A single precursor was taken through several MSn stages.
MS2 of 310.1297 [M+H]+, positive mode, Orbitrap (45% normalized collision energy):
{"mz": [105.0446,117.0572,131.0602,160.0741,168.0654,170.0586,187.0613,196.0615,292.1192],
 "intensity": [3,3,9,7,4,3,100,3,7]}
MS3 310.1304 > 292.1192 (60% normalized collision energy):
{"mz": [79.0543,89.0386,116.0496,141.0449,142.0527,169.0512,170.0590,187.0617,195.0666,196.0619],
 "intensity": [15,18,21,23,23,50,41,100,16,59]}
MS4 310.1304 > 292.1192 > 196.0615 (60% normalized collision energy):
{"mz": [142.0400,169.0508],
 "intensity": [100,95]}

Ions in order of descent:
C16H16N5O2+ -(H2O)-> C16H14N5O+
Elemental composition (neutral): C16H15N5O2. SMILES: O=C(Nc1cn[nH]c1-c1ccccn1)c1noc2c1CCCC2.
